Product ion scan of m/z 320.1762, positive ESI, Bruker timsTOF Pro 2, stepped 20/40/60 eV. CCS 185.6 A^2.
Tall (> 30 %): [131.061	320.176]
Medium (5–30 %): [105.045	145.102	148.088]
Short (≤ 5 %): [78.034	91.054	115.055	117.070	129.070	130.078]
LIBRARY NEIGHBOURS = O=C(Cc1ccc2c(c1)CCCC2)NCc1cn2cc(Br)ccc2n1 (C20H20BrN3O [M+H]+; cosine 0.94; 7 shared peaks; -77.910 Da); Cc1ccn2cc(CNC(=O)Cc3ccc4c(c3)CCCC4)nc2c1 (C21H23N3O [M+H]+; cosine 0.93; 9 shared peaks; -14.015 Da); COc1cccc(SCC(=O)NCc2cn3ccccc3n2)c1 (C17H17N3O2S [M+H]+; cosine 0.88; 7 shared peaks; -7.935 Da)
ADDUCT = [M+H]+
CANDIDATE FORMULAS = C20H21N3O (+1.4 ppm), C9H24ClF2N7O (-3.0 ppm), C12H25F4N3S (-5.0 ppm), C9H23F2N5O5 (+6.9 ppm); 23 CHNOPSFCl formulas within 10 ppm
FORMULA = C20H21N3O
FRAGMENTS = 148.088 C8H10N3+, 145.102 C11H13+, 131.061 C8H7N2+, 117.070 C9H9+
DIAGNOSTIC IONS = 91.054 = benzyl/tropylium
SMILES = O=C(Cc1ccc2c(c1)CCCC2)NCc1cn2ccccc2n1
